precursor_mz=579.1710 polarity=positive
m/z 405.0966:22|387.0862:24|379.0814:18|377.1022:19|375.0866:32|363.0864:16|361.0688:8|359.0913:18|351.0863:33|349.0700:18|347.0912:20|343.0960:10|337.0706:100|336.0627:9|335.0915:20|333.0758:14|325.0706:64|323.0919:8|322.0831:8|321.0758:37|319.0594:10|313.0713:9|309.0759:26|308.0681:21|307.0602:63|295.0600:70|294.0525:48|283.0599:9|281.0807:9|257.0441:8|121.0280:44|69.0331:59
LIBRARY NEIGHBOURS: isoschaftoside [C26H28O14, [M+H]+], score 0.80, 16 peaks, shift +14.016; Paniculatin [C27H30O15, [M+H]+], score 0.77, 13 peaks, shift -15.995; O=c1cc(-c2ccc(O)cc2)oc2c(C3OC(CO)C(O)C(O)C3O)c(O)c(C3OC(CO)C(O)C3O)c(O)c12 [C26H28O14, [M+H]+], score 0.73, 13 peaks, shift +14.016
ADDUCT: [M+H]+
FORMULA: C27H30O14
FRAGMENTS: 337.0706 C19H13O6+; 325.0706 C18H13O6+; 295.0600 C17H11O5+
CLASS: Flavonoids
SMILES: CC1OC(c2c(O)c(C3OC(CO)C(O)C(O)C3O)c3oc(-c4ccc(O)cc4)cc(=O)c3c2O)C(O)C(O)C1O
NAME: Isoviolanthin
MAIN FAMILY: Marattiaceae
INSTRUMENT: Orbitrap ID-X
COLLISION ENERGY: 60% (normalized)
